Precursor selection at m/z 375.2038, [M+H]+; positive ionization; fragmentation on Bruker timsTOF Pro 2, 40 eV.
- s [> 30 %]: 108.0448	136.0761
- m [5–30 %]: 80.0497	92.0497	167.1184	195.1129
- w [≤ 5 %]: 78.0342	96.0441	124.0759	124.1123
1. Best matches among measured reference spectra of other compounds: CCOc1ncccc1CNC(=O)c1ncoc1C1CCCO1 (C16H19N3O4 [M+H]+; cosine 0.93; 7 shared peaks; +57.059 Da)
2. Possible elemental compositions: C19H26N4O4 (+3.0 ppm), C15H32ClFN2O5 (-5.0 ppm), C14H32F2N4OS2 (-5.4 ppm), C13H31ClN4O6 (+8.8 ppm), C17H26N8S (-9.6 ppm); 61 CHNOPSFCl formulas within 10 ppm
3. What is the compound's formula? C19H26N4O4
4. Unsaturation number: 9
5. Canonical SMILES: CCOc1ncccc1CNC(=O)CN1C(=O)NC2(CCCCC2C)C1=O
